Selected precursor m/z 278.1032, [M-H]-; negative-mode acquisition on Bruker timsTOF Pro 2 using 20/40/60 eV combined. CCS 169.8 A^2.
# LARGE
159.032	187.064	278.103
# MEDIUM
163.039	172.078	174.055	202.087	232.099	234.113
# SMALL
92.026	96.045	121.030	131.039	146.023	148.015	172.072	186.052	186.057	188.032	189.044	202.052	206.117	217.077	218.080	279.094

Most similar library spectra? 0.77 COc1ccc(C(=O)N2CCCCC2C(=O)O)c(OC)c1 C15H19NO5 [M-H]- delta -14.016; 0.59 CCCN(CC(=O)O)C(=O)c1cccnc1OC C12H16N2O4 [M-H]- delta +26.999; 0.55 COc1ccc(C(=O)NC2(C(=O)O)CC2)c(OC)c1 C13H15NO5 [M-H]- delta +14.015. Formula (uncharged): C14H17NO5. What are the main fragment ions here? 234.113 C13H16NO3-; 174.055 C10H8NO2-; 159.032 C9H5NO2-. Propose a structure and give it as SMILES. N1(C(=O)c2ccc(OC)cc2OC)CCCC1C(=O)O.
